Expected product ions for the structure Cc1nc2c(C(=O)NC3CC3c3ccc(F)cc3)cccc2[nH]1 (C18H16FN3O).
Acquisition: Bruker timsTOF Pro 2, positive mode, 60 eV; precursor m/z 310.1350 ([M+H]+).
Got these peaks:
"131.0612","999"
"104.0500","327"
"159.0606","304"
"90.0345","181"
"115.0548","115"
"109.0454","94"
"133.0453","78"
"77.0395","51"
